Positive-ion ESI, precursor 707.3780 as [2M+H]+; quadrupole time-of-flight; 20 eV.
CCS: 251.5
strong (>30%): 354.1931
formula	C19H23N5O2
fragments	354.1931 C19H24N5O2+
